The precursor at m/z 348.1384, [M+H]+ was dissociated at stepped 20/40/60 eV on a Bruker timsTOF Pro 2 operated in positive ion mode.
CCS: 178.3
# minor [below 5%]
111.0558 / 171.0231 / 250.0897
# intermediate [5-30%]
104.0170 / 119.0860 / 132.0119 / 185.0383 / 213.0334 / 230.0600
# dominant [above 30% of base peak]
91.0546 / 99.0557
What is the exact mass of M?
347.1304
Which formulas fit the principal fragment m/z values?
132.0119 C4H6NO2S+, 119.0860 C9H11+, 111.0558 C5H7N2O+, 104.0170 C3H6NOS+, 99.0557 C4H7N2O+, 91.0546 C7H7+
Which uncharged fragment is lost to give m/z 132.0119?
C13H16N2O
Elemental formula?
C17H21N3O3S
double_bond_equivalents:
9
Enter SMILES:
CCC(NC(=O)CSCC(=O)Nc1cc(C)on1)c1ccccc1
